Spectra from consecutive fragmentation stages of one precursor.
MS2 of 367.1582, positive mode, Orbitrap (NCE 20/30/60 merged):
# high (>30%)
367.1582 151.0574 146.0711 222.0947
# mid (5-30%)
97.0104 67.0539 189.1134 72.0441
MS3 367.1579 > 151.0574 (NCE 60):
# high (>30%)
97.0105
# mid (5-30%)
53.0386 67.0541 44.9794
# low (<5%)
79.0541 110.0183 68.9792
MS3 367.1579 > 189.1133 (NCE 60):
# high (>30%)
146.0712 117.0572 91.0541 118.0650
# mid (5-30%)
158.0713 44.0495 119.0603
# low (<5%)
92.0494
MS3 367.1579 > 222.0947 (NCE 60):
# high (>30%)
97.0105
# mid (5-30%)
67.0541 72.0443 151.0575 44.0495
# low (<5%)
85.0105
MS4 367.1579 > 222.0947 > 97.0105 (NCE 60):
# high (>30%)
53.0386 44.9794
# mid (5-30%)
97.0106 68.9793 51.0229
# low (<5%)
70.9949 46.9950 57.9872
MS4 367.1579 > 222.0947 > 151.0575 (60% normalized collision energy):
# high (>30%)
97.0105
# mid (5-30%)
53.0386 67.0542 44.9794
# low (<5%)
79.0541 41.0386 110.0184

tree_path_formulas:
C20H23N4OS+ -(C11H12N4O)-> C9H11S+
C20H23N4OS+ -(C10H10OS)-> C10H13N4+
C20H23N4OS+ -(C8H7N3)-> C12H16NOS+ -(C7H11NO)-> C5H5S+
C20H23N4OS+ -(C8H7N3)-> C12H16NOS+ -(C3H5NO)-> C9H11S+
adduct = [M+H]+
formula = C20H22N4OS
smiles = C(CNC(=O)C1(c2cccs2)CCCC1)n1cc(-c2cccnc2)cn1
